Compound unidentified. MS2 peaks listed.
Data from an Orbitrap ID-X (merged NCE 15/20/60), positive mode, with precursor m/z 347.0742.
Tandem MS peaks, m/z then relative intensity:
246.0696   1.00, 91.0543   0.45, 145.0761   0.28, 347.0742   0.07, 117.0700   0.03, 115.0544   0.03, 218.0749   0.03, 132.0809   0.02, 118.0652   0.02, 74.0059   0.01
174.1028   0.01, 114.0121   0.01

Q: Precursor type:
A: [M+H]+
Q: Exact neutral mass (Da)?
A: 346.0671
Q: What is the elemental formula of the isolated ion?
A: C14H15N6OS2+
Q: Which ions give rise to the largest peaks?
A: 246.0696 C12H12N3OS+, 91.0543 C7H7+
Q: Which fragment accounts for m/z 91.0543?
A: C7H7+
Q: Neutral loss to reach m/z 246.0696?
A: C2H3N3S
Q: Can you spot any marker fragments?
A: 91.0543 = benzyl/tropylium
Q: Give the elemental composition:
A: C14H14N6OS2
Q: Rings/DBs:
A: 11
Q: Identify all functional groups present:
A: amide, thioether, benzene ring
Q: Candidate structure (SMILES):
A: Cn1c(Cc2ccccc2)nnc1SCC(=O)Nc1nncs1
